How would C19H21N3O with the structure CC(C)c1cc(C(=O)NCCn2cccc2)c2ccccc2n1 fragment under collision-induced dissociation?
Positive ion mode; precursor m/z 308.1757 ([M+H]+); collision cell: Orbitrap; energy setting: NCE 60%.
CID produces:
93.057 9
128.050 15
144.081 9
155.073 19
170.097 82
171.104 100
172.112 8
185.120 12
186.128 16
198.092 16
199.087 9
200.095 9
213.139 41
227.118 20
241.134 26
